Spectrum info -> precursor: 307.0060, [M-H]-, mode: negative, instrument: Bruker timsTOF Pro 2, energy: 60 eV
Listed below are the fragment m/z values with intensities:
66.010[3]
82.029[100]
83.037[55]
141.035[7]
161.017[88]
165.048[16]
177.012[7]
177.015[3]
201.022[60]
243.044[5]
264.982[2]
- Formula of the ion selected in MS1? C12H8ClN4O2S-
- Formula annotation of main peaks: 161.017 C10H6Cl-; 83.037 C2H3N4-
- Annotate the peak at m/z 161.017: C10H6Cl-
- Precursor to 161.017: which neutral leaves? C2H2N4O2S
- Elemental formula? C12H9ClN4O2S
- Deduced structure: O=S(=O)(Nc1nnc[nH]1)c1ccc(Cl)c2ccccc12
